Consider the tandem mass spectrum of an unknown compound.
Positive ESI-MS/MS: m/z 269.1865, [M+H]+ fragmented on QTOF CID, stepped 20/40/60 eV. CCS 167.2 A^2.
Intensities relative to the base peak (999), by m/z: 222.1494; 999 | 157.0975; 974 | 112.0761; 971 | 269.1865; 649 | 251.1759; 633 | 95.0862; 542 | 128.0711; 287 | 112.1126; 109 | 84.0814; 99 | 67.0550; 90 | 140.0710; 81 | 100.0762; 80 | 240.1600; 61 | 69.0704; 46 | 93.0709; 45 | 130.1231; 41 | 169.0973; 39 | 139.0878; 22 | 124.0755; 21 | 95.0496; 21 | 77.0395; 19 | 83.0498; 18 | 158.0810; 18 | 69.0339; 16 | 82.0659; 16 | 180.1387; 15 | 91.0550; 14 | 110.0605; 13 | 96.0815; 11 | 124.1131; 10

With [M+H]+ as the ion type, we get M = 269.1865 - 1.0073 = 268.1792.
How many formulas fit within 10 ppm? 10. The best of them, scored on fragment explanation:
C7H24N8OS -0.6 ppm, 39%
C14H24N2O3 +2.0 ppm, 96%
C9H25ClN6O +5.2 ppm, 33%
C14H24N2O3 (+2.0 ppm, RDBE 4) gives the best fit to the product ions.
Annotated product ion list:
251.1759 C14H23N2O2+, loss of water (H2O)
222.1494 C13H20NO2+, loss of CH5NO
157.0975 C7H13N2O2+, loss of C7H12O
128.0711 C6H10NO2+, loss of C8H15NO
112.1126 C7H14N+, loss of C7H11NO3
112.0761 C6H10NO+, loss of C8H15NO2
95.0862 C7H11+, loss of C7H14N2O3
Verdict: C1CC(C)(C(=O)NCC2(CO)CCCC2)CNC1=O (formula C14H24N2O3).
